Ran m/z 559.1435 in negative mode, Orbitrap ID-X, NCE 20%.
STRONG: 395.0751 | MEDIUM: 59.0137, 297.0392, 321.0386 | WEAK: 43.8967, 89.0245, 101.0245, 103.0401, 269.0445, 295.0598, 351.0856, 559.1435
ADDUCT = [M-H]-
FORMULA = C27H28O13
SMILES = CC1OC(c2c(O)cc3oc(-c4ccc(O)cc4)cc(=O)c3c2O)C(OC2OC(C)C(O)C(O)C2O)C(O)C1=O
REPORTED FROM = Zea mays
